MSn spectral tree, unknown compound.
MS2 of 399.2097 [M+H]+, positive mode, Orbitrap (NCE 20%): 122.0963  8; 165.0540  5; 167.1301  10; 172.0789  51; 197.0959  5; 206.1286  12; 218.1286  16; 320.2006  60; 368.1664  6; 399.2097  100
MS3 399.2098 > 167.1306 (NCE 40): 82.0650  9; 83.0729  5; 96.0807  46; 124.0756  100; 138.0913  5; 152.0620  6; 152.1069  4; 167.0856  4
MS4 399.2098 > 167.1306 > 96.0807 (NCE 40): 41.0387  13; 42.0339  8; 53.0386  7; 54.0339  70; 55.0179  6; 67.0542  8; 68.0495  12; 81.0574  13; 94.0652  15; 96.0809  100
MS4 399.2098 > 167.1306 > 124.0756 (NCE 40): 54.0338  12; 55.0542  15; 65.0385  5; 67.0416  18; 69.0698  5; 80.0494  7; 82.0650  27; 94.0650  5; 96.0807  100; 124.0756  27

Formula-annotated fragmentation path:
C23H31N2O2S+ -(C13H14NOS)-> C10H17NO+ -(C4H7O)-> C6H10N+
C23H31N2O2S+ -(C13H14NOS)-> C10H17NO+ -(C3H7)-> C7H10NO+
Question: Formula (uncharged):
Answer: C23H30N2O2S
Question: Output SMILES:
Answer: CN=S1(=O)CCCC2(CCCN2C(=O)CCCc2ccc3ccccc3c2)C1
